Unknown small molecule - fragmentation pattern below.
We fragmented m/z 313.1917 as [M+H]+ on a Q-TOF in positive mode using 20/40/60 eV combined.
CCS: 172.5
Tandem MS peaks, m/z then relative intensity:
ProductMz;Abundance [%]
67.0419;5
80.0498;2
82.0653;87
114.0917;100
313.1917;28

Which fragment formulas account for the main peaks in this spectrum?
114.0917 C6H12NO+; 82.0653 C5H8N+; 67.0419 C4H5N+
What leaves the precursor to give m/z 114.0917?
C13H13NO
Candidate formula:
C19H24N2O2
Top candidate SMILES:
COC1CC(C(=O)NCCc2ccc3ccccc3c2)N(C)C1
